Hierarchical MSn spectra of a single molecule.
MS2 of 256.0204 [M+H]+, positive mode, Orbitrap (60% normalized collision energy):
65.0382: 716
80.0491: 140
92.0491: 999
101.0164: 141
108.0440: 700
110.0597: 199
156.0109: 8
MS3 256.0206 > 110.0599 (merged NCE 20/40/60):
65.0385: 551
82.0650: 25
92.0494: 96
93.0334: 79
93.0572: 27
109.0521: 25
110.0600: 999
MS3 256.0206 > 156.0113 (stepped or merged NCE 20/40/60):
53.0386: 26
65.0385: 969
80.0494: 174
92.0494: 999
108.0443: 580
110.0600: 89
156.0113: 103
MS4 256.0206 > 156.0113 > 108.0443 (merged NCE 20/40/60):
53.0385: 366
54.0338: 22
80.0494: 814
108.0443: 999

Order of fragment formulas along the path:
C9H10N3O2S2+ -(C3H4N2S)-> C6H6NO2S+ -(OS)-> C6H6NO+
Which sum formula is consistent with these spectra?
C9H9N3O2S2
Structure, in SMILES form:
Nc1ccc(S(=O)(=O)Nc2nccs2)cc1
Any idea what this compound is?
sulfathiazole
